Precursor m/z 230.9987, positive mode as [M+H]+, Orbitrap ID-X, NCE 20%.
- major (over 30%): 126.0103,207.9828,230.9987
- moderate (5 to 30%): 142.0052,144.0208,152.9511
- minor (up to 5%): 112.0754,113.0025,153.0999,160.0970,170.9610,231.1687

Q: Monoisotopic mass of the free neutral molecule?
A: 229.9917
Q: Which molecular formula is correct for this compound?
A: C8H7ClN2O2S
Q: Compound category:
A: Thiadiazines / Benzothiadiazines
Q: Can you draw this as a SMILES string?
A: CC1=NS(=O)(=O)c2cc(Cl)ccc2N1
Q: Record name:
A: diazoxide
